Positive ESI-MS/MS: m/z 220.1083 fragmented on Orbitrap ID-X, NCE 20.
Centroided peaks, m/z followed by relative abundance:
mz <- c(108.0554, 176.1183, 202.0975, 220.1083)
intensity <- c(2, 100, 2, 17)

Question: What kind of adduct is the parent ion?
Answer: [M+H]+
Question: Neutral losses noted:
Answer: CO2 (carbon dioxide) to 176.1183
Question: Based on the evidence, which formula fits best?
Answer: C11H13N3O2
Question: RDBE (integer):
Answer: 7
Question: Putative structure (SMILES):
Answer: Cc1cc(C(=O)O)c(C)n1-c1cnn(C)c1
